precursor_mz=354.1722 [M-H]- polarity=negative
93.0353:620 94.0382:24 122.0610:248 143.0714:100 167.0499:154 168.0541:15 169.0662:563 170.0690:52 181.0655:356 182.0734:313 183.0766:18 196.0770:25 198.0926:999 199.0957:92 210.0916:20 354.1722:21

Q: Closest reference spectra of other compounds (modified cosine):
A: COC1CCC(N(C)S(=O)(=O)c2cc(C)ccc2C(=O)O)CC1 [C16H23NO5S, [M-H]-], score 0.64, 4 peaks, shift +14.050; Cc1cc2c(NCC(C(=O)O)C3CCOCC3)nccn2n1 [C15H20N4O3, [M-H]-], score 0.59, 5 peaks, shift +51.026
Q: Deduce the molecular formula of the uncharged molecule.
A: C21H25NO4
Q: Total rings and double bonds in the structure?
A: 10
Q: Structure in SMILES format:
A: O=C(O)C(CNCc1cccc(Oc2ccccc2)c1)C1CCOCC1
Q: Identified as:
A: 2-(oxan-4-yl)-3-{[(3-phenoxyphenyl)methyl]amino}propanoic acid
Q: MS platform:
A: Bruker timsTOF Pro 2
Q: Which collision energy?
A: 40 eV
Q: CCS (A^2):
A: 190.2
